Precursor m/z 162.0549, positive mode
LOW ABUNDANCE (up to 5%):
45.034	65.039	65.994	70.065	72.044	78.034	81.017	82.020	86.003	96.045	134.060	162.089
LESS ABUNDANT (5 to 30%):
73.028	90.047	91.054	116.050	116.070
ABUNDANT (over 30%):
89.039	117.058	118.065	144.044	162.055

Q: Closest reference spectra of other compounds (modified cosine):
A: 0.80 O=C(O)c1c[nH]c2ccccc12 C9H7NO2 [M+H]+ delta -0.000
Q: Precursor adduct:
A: [M+H]+
Q: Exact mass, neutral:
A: 161.0477
Q: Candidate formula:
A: C9H7NO2
Q: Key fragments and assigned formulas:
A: 144.044 C9H6NO+; 118.065 C8H8N+; 117.058 C8H7N+; 116.050 C8H6N+
Q: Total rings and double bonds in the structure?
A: 7
Q: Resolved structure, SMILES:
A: O=C(O)c1ccn2ccccc12
Q: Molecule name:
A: Indolizine-1-carboxylic acid
Q: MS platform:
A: Orbitrap ID-X
Q: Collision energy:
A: NCE 20/30/60 merged
